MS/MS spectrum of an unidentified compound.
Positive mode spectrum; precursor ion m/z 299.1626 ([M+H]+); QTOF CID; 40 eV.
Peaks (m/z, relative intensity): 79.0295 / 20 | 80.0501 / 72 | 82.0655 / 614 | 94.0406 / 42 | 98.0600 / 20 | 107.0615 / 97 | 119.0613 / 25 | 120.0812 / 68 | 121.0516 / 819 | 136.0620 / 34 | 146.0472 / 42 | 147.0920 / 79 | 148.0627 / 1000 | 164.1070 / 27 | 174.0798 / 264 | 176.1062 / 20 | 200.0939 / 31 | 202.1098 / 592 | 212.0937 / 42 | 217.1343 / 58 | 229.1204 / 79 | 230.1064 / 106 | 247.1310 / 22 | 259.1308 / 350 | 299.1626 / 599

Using [M+H]+, the arithmetic 299.1626 - 1.0073 gives 298.1553 Da for M.
10 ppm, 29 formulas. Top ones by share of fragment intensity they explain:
C12H19FN6O2 -0.1 ppm, 74%
C13H23N4O2P -1.8 ppm, 88%
C14H23ClN4O -2.4 ppm, 72%
C15H18N6O +3.7 ppm, 98%
C12H22N6OS -7.6 ppm, 74%
Top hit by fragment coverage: C15H18N6O [+3.7 ppm, RDBE 10]
Top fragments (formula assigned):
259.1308 C12H15N6O+, loss of C3H4
230.1064 C11H12N5O+, loss of C4H7N
229.1204 C11H13N6+, loss of C4H6O
202.1098 C10H12N5+, loss of C5H7NO
174.0798 C8H8N5+, loss of C7H11NO
148.0627 C6H6N5+, loss of C9H13NO
121.0516 C5H5N4+, loss of C10H14N2O
107.0615 C6H7N2+, loss of C9H12N4O
82.0655 C5H8N+, loss of C10H11N5O
Structural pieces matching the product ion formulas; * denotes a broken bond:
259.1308 *CNC(=O)C1CCN(c2ccc3nncn3n2)CC1
230.1064 *C(=O)C1CCN(c2ccc3nncn3n2)CC1
202.1098 *C1CCN(c2ccc3nncn3n2)CC1
121.0516 *c1ccc2nncn2n1
We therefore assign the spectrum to CC#CCNC(=O)C1CCN(c2ccc3nncn3n2)CC1, a compound of formula C15H18N6O.
